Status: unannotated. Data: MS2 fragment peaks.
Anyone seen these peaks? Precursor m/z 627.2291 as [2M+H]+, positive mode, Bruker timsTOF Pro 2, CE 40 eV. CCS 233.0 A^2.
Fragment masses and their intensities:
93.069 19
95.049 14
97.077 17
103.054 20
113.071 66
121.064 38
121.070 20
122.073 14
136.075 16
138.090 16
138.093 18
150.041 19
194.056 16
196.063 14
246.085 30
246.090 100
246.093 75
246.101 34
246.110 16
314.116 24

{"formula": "C13H19N3O4S", "smiles": "CC1C(=O)NCCN1S(=O)(=O)N1CCCC1c1ccco1"}
